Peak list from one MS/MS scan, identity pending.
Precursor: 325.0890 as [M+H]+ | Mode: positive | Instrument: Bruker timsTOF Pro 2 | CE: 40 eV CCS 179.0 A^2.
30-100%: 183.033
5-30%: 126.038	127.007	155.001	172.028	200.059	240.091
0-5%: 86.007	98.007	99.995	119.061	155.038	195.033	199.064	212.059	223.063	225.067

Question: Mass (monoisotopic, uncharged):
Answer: 324.0812
Question: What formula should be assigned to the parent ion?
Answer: C14H18ClN4OS+
Question: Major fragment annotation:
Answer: 240.091 C11H15ClN3O+; 183.033 C8H8ClN2O+; 126.038 C6H8NS+
Question: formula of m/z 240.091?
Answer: C11H15ClN3O+
Question: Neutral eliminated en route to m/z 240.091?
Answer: C3H3NS
Question: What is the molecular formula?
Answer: C14H17ClN4OS
Question: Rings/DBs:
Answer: 8
Question: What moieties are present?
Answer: amide; aniline nitrogen; pyridine; thiazole; aryl chloride
Question: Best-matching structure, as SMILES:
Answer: n1ccsc1C(C)(C)NC(=O)c1cnc(NCC)c(Cl)c1
